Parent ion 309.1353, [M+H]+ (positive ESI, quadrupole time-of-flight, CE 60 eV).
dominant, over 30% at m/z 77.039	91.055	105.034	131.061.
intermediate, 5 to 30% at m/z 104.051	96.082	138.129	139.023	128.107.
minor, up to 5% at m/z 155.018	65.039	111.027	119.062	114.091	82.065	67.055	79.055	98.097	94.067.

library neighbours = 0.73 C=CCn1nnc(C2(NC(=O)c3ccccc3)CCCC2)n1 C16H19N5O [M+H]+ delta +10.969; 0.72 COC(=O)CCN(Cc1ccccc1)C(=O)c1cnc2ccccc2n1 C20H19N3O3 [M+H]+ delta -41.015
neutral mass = 308.1273
candidate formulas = C10H21F4N2O2P (+1.1 ppm), C17H16N4O2 (+2.3 ppm), C12H14F2N8 (-9.5 ppm); 36 CHNOPSFCl formulas within 10 ppm
formula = C17H16N4O2
name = N-[(1H-1,3-benzodiazol-2-yl)methyl]-2-(phenylformamido)acetamide
smiles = c1ccc2[nH]c(CNC(=O)CNC(=O)c3ccccc3)nc2c1
